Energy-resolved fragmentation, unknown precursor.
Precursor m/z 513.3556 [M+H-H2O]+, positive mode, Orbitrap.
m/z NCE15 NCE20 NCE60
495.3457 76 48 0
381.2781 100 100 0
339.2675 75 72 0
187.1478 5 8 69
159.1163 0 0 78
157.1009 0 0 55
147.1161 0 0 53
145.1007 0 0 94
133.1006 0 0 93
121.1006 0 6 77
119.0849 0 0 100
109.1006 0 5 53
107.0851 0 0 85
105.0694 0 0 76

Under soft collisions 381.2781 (C26H37O2+) leads; under hard collisions 119.0849 (C9H11+) leads.
Question: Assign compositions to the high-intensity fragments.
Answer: 495.3457 C32H47O4+; 381.2781 C26H37O2+; 339.2675 C24H35O+; 187.1478 C14H19+; 159.1163 C12H15+; 157.1009 C12H13+; 147.1161 C11H15+; 145.1007 C11H13+
Question: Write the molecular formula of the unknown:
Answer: C32H50O6
Question: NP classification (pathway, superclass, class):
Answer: Terpenoids; Triterpenoids
Question: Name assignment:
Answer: Alisol F 24-acetate
Question: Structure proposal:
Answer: CC(=O)OC(C1CC(C)C2=C3CC(O)C4C5(C)CCC(=O)C(C)(C)C5CCC4(C)C3(C)CC2O1)C(C)(C)O
Question: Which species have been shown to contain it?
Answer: Phellodendron amurense
